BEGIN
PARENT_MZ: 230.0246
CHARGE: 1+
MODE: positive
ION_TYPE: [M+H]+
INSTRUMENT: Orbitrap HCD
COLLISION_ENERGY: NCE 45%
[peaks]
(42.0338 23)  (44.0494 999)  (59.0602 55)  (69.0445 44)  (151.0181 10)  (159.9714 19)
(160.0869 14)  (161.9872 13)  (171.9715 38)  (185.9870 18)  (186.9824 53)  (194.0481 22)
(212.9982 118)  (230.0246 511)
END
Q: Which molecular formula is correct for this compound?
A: C9H9Cl2N3
Q: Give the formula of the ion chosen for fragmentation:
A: C9H10Cl2N3+
Q: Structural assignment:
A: Clc1cccc(Cl)c1NC1=NCCN1
Q: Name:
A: clonidine
